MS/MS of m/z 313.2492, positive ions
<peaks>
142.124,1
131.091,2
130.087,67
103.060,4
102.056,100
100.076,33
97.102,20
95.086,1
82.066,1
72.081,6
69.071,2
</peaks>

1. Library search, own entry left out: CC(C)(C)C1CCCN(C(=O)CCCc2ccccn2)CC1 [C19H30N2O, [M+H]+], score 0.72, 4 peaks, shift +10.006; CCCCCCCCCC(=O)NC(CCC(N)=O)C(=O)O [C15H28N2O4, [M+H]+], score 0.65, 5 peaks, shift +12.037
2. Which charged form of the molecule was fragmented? [M+H]+
3. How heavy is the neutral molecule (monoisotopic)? 312.2413
4. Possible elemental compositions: C17H32N2O3 (+2.0 ppm), C15H29FN6 (-5.9 ppm), C10H29FN8O2 (+7.0 ppm); 6 CHNOPSFCl formulas within 10 ppm
5. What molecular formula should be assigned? C17H32N2O3
6. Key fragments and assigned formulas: 130.087 C6H12NO2+; 102.056 C4H8NO2+; 100.076 C5H10NO+; 97.102 C7H13+; 72.081 C4H10N+
7. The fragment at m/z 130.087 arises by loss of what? C11H21NO
8. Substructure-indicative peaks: 100.076 = methylene-morpholinium
9. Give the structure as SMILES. CC1CCCC(OCC(=O)NC(C)CCN2CCOCC2)C1
10. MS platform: Bruker timsTOF Pro 2
11. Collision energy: 60 eV
12. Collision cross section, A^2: 183.9
